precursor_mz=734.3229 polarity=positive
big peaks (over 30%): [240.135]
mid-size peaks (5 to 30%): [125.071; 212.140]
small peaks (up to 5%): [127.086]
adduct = [M+H]+
neutral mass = 733.3162
formula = C40H49Cl2N5O4
fragments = 240.135 C11H18N3O3+, 212.140 C10H18N3O2+, 127.086 C6H11N2O+, 125.071 C6H9N2O+
rdbe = 18
smiles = O=C(CN1CCN(C(=O)N2C(c3ccc(C(C)(C)C)cc3OCC)=NC(C)(c3ccc(Cl)cc3)C2(C)c2ccc(Cl)cc2)CC1)N1CCOCC1
instrument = Orbitrap ID-X
collision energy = 30% (normalized)
